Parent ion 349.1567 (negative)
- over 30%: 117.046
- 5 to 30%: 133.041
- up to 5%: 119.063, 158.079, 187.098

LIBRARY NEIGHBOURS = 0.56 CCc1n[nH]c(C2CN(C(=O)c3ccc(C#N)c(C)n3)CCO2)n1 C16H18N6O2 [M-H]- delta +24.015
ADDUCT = [M-H]-
FORMULA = C21H22N2O3
FRAGMENTS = 133.041 C7H5N2O-, 119.063 C7H7N2-, 117.046 C7H5N2-
SMILES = CC1CN(C(=O)CC2CCOc3ccccc32)c2ccccc2NC1=O
NAME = 5-[2-(3,4-dihydro-2H-1-benzopyran-4-yl)acetyl]-3-methyl-2,3,4,5-tetrahydro-1H-1,5-benzodiazepin-2-one
INSTRUMENT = Bruker timsTOF Pro 2
COLLISION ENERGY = 60 eV
CCS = 182.4
